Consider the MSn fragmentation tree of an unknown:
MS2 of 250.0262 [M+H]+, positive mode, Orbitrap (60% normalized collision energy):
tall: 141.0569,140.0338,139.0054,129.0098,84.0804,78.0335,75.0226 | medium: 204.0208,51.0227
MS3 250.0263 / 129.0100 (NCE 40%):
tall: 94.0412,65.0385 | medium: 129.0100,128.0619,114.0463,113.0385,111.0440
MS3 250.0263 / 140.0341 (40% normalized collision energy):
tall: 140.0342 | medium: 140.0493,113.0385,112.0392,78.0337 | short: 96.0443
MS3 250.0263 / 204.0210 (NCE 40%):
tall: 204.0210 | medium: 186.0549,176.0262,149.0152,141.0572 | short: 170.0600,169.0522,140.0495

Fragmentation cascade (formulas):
C12H9ClNO3+, minus C6H3Cl gives C6H6NO3+
C12H9ClNO3+, minus CH2O2 gives C11H7ClNO+
{"formula": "C12H8ClNO3", "smiles": "O=C(O)c1ccc(=O)n(-c2cccc(Cl)c2)c1", "name": "1-(3-chlorophenyl)-6-oxo-1,6-dihydropyridine-3-carboxylic acid"}
